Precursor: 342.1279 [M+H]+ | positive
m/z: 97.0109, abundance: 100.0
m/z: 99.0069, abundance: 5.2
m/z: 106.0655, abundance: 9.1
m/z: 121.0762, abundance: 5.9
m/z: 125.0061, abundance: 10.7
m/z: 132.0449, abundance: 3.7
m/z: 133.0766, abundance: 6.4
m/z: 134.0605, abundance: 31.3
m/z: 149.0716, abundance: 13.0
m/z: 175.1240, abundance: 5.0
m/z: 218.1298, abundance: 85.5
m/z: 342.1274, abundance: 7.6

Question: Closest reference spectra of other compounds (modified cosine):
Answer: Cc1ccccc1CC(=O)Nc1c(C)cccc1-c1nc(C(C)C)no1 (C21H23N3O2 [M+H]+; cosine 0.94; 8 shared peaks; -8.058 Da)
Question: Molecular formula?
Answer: C18H19N3O2S
Question: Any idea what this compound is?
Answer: N-{2-methyl-6-[3-(propan-2-yl)-1,2,4-oxadiazol-5-yl]phenyl}-2-(thiophen-2-yl)acetamide
Question: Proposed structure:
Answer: c1ccsc1CC(=O)Nc1c(C)cccc1-c1nc(C(C)C)no1
Question: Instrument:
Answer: Bruker timsTOF Pro 2
Question: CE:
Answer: 20/40/60 eV combined
Question: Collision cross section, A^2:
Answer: 175.2
